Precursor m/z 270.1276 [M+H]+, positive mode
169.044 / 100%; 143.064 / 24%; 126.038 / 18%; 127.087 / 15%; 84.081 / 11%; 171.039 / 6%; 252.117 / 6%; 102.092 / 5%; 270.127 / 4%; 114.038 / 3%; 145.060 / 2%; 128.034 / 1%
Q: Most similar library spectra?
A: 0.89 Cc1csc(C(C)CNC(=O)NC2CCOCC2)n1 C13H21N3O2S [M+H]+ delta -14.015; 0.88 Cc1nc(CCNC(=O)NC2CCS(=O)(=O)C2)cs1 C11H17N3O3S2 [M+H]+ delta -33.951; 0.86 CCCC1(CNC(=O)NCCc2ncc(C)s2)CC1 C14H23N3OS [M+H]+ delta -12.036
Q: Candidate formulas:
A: C12H19N3O2S (+2.0 ppm), C11H21ClFNO3 (+3.4 ppm), C11H24ClNO2S (-4.8 ppm), C7H20ClN7S (+5.1 ppm); 18 CHNOPSFCl formulas within 10 ppm
Q: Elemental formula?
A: C12H19N3O2S
Q: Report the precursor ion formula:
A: C12H20N3O2S+
Q: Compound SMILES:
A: Cc1cnc(CCNC(=O)NCC(O)C2CC2)s1
Q: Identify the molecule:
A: 3-(2-cyclopropyl-2-hydroxyethyl)-1-[2-(5-methyl-1,3-thiazol-2-yl)ethyl]urea
Q: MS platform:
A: Bruker timsTOF Pro 2
Q: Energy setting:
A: 20 eV
Q: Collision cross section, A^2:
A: 163.2
